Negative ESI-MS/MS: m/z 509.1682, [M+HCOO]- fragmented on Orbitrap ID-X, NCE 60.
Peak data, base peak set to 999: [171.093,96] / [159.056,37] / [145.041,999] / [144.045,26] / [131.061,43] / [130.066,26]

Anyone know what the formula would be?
C24H24N4O6
Propose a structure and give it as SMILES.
COC(=O)C(CC1(O)c2ccccc2N2C(=O)C(C)(C)N(O)C21)n1cnc2ccccc2c1=O
Name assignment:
Tryptoquivaline R
